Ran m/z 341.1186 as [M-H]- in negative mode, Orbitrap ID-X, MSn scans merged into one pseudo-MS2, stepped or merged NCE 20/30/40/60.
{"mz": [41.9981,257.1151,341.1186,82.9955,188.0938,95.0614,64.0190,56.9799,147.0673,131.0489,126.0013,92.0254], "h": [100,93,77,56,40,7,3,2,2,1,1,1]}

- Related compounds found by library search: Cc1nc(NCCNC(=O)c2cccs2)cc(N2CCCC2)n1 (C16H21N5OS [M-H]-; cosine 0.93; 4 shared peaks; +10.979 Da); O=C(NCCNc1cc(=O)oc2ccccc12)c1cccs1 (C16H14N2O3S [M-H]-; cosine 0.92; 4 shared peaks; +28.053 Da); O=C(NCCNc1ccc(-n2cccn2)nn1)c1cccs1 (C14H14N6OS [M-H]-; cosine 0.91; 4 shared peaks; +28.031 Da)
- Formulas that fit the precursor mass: C12H23FN2O6S (-0.6 ppm), C16H18N6OS (-1.2 ppm), C15H19F5O3 (+1.3 ppm), C11H21F2N4O4P (-2.8 ppm), C9H20F5N4O2P (+4.3 ppm); 38 CHNOPSFCl formulas within 5 ppm
- Composition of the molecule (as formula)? C16H18N6OS
- Main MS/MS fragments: 257.1151 C12H13N6O-; 188.0938 C9H10N5-; 95.0614 C5H7N2-; 82.9955 C4H3S-; 41.9981 CNO-
- Diagnostic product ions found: 41.9981 = cyanate
- Exam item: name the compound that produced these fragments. N-(2-((6-(3,5-dimethyl-1H-pyrazol-1-yl)pyridazin-3-yl)amino)ethyl)thiophene-2-carboxamide
- Please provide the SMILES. Cc1cc(C)n(-c2ccc(NCCNC(=O)c3cccs3)nn2)n1
